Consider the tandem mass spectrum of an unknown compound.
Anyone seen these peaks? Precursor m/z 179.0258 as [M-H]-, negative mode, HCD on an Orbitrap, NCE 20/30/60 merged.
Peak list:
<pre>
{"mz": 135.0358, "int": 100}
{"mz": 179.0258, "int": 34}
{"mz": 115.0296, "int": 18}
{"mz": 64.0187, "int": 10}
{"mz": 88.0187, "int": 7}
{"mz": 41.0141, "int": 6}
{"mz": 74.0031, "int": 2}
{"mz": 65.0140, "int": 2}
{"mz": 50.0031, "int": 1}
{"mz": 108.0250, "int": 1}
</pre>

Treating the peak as [M-H]- leaves a neutral of 179.0258 + 1.0073 = 180.0331 Da.
2 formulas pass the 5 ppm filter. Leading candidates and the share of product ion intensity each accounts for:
C8H5FN2O2 -2.4 ppm, 100%
C11H4N2O +4.0 ppm, 31%
Result: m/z 135.0358 explained (C7H4FN2-, C8H5FN2O2); not explained (C11H4N2O).
Taking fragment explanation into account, C8H5FN2O2 ranks highest (-2.4 ppm; RDBE 7).
The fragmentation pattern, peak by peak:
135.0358 C7H4FN2-, loss of carbon dioxide (CO2)
115.0296 C7H3N2-, loss of CHFO2
Verdict: O=C(O)c1cc(F)cc2[nH]cnc12 (formula C8H5FN2O2).
